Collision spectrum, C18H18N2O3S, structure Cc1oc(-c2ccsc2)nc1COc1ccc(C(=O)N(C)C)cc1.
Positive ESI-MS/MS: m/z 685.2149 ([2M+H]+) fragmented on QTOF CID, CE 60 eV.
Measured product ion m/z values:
178.0328(1000); 166.0868(345); 121.0285(102); 110.0061(65)
